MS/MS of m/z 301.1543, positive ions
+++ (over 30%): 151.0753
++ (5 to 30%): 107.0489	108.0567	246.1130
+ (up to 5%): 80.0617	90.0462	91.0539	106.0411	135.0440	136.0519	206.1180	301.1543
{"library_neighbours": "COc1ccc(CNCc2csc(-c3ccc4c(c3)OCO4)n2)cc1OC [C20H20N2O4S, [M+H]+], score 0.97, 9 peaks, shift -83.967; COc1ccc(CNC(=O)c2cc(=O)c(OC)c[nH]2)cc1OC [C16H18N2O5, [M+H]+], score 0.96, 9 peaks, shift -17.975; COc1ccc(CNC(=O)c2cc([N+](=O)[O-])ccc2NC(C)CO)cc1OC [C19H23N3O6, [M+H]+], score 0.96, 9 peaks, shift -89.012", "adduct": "[M+H]+", "formula": "C17H20N2O3", "fragments": "151.0753 C9H11O2+; 135.0440 C8H7O2+; 108.0567 C7H8O+; 107.0489 C7H7O+; 91.0539 C7H7+", "groups": "methoxy, tertiary amine, benzene ring, pyridine", "smiles": "COc1ccc(CN2CC(Oc3ccncc3)C2)cc1OC", "instrument": "Orbitrap ID-X", "collision_energy": "merged NCE 15/20/60"}
